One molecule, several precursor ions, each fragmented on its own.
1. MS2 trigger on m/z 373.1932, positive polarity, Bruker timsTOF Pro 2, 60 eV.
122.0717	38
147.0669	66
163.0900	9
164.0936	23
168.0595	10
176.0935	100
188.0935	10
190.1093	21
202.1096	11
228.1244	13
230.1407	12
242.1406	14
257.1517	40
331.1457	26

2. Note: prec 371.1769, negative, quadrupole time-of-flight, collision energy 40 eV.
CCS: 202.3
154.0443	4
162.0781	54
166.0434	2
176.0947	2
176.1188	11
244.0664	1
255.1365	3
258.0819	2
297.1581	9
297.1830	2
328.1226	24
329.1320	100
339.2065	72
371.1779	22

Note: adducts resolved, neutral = 372.1859 from 373.1932 as [M+H]+, 372.1842 from 371.1769 as [M-H]-.
{"formula": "C17H24N8S", "fragments": "from the [M-H]- precursor, 329.1320 C14H17N8S-; 328.1226 C14H16N8S-; 176.1188 C10H14N3-; 154.0443 C6H8N3S-", "smiles": "Cc1nc(Sc2nnc(C3CCNCC3)n2C(C)C)c2cnn(C)c2n1"}
